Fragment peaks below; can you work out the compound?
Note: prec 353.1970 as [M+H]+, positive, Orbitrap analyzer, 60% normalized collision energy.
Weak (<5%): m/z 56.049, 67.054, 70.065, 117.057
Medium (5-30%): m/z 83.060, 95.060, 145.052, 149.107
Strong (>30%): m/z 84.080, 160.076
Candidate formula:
C20H24N4O2
Annotated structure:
COc1ccc2[nH]cc(CC(=O)N3CCCCC3c3ccnn3C)c2c1
